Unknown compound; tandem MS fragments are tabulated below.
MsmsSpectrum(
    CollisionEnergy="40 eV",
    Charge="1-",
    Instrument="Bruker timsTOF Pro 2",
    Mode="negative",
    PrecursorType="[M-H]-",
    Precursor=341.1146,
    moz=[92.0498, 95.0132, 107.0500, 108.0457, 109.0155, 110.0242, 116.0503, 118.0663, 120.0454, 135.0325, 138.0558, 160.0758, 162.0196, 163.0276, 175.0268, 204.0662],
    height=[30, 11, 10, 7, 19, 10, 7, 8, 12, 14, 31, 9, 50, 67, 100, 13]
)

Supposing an [M-H]- ion, M works out to 341.1146 + 1.0073 = 342.1219 Da.
79 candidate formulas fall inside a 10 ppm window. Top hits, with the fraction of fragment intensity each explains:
C18H18N2O5 +0.9 ppm, 100%
C11H18N8O3S -1.1 ppm, 100%
C15H19FN2O6 -2.4 ppm, 100%
C11H15F5N6O -2.6 ppm, 100%
Equal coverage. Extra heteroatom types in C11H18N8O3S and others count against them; C18H18N2O5 stands (+0.9 ppm, RDBE 11).
Candidate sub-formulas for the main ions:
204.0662 C11H10NO3-, loss of C7H7NO2
175.0268 C9H5NO3-, loss of C9H12NO2
163.0276 C8H5NO3-, loss of C10H12NO2
162.0196 C8H4NO3-, loss of C10H13NO2
138.0558 C7H8NO2-, loss of C11H9NO3
135.0325 C7H5NO2-, loss of C11H12NO3
92.0498 C6H6N-, loss of C12H11NO5
Assign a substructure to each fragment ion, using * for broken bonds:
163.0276 *C(=O)c1ccc(C(=O)N(*)CC)o1
162.0196 *C(=O)c1ccc(C(=O)N(*)CC)o1
138.0558 *c1ccc(C(=O)N(*)CC)o1
135.0325 *c1ccc(C(=O)N(*)CC)o1
These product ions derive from CCN(C(=O)c1ccc(C(=O)O)o1)C1CCN(c2ccccc2)C1=O, molecular formula C18H18N2O5.
